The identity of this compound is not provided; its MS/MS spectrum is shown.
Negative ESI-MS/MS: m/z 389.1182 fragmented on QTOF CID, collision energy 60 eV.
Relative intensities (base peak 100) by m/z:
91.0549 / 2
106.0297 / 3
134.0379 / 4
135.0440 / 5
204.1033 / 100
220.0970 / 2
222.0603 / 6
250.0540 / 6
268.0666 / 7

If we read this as [M-H]-, the neutral should be 389.1182 + 1.0073 = 390.1255 Da.
Accurate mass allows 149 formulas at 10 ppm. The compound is C19H22N2O5S (+1.4 ppm, 10 rings plus double bonds).
Fragment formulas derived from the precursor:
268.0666 C12H14NO4S-, loss of C7H7NO
250.0540 C12H12NO3S-, loss of C7H9NO2
222.0603 C11H12NO2S-, loss of C8H9NO3
204.1033 C12H14NO2-, loss of C7H7NO3S
106.0297 C6H4NO-, loss of C13H17NO4S
The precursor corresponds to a C19H22N2O5S species with structure COc1ccc(NS(=O)(=O)c2cc(C(=O)N3CCOCC3)ccc2C)cc1.
